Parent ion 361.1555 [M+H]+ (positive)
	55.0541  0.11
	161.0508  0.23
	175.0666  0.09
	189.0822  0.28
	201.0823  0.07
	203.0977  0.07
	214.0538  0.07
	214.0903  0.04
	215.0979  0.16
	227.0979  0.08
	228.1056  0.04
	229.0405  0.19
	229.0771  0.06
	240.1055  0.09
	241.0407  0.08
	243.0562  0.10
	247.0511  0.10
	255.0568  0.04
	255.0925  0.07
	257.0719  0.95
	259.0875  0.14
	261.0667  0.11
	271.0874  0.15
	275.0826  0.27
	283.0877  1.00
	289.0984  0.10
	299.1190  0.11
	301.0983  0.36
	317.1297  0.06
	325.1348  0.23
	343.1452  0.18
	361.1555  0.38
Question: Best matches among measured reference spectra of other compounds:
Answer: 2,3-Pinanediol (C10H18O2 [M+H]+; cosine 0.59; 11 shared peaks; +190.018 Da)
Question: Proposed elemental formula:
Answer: C19H21FN2O4
Question: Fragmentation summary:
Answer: 325.1348 C19H18FN2O2+, 301.0983 C16H14FN2O3+, 283.0877 C16H12FN2O2+, 275.0826 C14H12FN2O3+, 257.0719 C14H10FN2O2+
Question: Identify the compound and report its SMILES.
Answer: CC1CCc2c(N3CCC(O)CC3)c(F)cc3c(=O)c(C(=O)O)cn1c23
Question: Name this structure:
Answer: nadifloxacin
Question: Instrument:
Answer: Orbitrap ID-X
Question: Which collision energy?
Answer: 60% (normalized)
